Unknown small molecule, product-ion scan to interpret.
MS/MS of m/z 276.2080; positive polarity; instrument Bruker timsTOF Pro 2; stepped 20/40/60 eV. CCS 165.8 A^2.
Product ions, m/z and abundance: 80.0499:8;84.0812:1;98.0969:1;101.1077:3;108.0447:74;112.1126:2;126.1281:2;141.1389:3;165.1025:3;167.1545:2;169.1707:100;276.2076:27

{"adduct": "[M+H]+", "neutral_mass": "275.1998", "formula": "C16H25N3O", "smiles": "N1(C(=O)c2c[nH]cc2C)CCCN(CC2CCC2)CC1"}
